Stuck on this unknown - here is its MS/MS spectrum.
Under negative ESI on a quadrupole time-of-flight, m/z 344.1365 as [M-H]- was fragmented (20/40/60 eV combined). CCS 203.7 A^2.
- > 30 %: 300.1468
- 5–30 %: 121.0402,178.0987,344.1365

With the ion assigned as [M-H]-, the free molecule has mass 344.1365 + 1.0073 = 345.1438.
Exam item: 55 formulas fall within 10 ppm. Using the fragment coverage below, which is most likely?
C16H19N5O4 +0.2 ppm, 100%
C11H20ClN9O2 +2.7 ppm, 100%
C13H20FN5O5 -3.1 ppm, 100%
Equal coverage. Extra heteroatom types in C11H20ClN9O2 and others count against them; C16H19N5O4 stands (+0.2 ppm, RDBE 10).
Annotated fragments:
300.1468 C15H18N5O2-, loss of carbon dioxide (CO2)
178.0987 C9H12N3O-, loss of C7H6N2O3
121.0402 C6H5N2O-, loss of C10H13N3O3
What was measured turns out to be COCc1nc(C2CCCCN2C(=O)c2ccc(C(=O)O)cn2)n[nH]1, i.e. C16H19N5O4.
